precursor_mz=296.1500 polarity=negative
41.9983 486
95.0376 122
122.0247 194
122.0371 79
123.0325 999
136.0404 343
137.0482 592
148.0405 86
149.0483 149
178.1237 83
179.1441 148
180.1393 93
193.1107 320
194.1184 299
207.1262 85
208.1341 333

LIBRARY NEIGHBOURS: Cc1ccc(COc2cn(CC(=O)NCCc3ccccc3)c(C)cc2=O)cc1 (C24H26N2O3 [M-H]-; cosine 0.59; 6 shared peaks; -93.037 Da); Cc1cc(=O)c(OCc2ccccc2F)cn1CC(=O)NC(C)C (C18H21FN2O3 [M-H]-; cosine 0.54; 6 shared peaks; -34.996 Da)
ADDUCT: [M-H]-
NEUTRAL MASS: 297.1576
CANDIDATE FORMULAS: C15H23NO5 (-1.2 ppm), C11H19F4N5 (-1.3 ppm), C8H23N7O3S (-3.5 ppm); 9 CHNOPSFCl formulas within 5 ppm
FORMULA: C15H23NO5
FRAGMENTS: 208.1341 C12H18NO2-, 194.1184 C11H16NO2-, 193.1107 C11H15NO2-, 137.0482 C7H7NO2-, 136.0404 C7H6NO2-, 123.0325 C6H5NO2-, 122.0247 C6H4NO2-, 41.9983 CNO-
CLASS: Organic acids and derivatives > Carboxylic acids and derivatives > Amino acids, peptides, and analogues
GROUPS: carboxylic acid; imide; alcohol
SMILES: C(CCCCC)C1=C(C)C(=O)N(C(C(=O)O)C(C)O)C1=O
INSTRUMENT: Orbitrap ID-X
COLLISION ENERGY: NCE 60%
